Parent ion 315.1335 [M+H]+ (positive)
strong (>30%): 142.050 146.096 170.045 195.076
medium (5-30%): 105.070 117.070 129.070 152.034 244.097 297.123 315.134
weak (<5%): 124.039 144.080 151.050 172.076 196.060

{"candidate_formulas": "C17H18N2O4 (-1.4 ppm), C8H20FN6O4P (-1.7 ppm), C8H17F3N8S (+4.2 ppm), C16H21F2O2P (+4.8 ppm); 23 CHNOPSFCl formulas within 5 ppm", "formula": "C17H18N2O4", "fragments": "297.123 C17H17N2O3+, 195.076 C9H11N2O3+, 172.076 C11H10NO+, 152.034 C7H6NO3+, 146.096 C10H12N+, 129.070 C10H9+, 117.070 C9H9+, 105.070 C8H9+", "neutral_losses": "H2O (water) to 297.123", "smiles": "c1cccc(C2CN(C(=O)c3cc(=O)c(OC)c[nH]3)CCO2)c1", "instrument": "Orbitrap ID-X", "collision_energy": "NCE 30"}
